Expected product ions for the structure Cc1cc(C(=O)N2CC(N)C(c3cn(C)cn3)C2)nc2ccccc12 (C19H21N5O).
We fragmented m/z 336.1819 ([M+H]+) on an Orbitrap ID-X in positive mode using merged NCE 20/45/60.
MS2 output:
68.049	108 = C4H6N+
80.049	43 = C5H6N+
82.065	36
83.060	148 = C4H7N2+
94.065	80 = C6H8N+
95.060	129 = C5H7N2+
109.076	488 = C6H9N2+
115.054	105
119.060	36 = C7H7N2+
121.076	275 = C7H9N2+
123.092	64 = C7H11N2+
133.076	71 = C8H9N2+
142.065	270 = C10H8N+
144.081	29 = C10H10N+
150.103	240 = C8H12N3+
160.076	583
199.087	42 = C12H11N2O+
210.103	168 = C13H12N3+
319.155	55 = C19H19N4O+
336.181	1000 = C19H22N5O+
